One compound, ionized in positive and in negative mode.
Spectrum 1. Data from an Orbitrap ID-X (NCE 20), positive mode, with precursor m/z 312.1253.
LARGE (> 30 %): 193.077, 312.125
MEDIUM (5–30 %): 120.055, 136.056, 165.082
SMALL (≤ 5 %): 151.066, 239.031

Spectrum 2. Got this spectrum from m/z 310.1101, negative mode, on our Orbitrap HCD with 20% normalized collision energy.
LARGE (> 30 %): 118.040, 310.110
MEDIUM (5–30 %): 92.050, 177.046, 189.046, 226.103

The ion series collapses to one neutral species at 311.1180 from 312.1253 as [M+H]+, 311.1174 from 310.1101 as [M-H]-.
Formula: C16H14FN5O
Fragments: from the [M+H]+ precursor, 193.077 C10H10FN2O+, 165.082 C9H10FN2+, 136.056 C8H7FN+, 120.055 C6H6N3+
Smiles: CC(=NNC(=O)Cn1nc2ccccc2n1)c1ccc(F)cc1
